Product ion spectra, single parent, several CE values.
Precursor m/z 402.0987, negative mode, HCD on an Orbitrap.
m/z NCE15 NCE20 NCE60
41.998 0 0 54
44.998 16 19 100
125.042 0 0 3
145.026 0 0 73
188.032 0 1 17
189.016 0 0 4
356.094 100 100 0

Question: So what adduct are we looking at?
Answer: [M+HCOO]-
Question: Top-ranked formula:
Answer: C17H18F3NO2S
Question: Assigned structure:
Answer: O=C(NCCC(CCO)c1ccsc1)c1cccc(C(F)(F)F)c1
